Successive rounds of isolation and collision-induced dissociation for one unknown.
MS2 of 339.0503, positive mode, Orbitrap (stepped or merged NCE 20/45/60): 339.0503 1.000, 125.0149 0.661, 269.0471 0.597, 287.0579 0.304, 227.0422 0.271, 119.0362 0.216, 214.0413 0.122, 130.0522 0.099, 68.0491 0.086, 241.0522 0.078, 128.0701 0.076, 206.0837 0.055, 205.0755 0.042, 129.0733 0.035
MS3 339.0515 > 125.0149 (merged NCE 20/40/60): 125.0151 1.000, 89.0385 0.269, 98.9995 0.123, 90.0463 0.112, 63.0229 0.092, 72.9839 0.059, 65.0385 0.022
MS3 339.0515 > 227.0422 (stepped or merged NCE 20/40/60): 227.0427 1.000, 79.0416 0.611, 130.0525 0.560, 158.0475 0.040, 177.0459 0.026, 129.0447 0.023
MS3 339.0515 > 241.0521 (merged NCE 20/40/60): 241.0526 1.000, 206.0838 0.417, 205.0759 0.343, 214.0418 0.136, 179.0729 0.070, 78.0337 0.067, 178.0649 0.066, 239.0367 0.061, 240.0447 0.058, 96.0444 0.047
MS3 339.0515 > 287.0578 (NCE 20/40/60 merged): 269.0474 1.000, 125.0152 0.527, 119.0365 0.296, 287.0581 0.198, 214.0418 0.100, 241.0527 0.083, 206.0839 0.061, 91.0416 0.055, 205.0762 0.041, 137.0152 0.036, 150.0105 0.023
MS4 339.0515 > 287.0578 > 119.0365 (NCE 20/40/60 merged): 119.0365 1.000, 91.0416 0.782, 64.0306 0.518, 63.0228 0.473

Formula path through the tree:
C16H11ClF3N2O+ -(C6H5Cl)-> C10H6F3N2O+
C16H11ClF3N2O+ -(C2HF3O)-> C14H10ClN2+
C16H11ClF3N2O+ -(C3O)-> C13H11ClF3N2+
Question: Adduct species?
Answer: [M+H]+
Question: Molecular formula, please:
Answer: C16H10ClF3N2O
Question: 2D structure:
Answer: O=C(c1nc(Cc2ccc(Cl)cc2)n2ccccc12)C(F)(F)F
